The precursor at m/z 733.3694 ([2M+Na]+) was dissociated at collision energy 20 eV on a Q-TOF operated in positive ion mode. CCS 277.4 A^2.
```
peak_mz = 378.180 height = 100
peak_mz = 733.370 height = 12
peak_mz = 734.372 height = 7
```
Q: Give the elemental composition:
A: C20H25N3O3
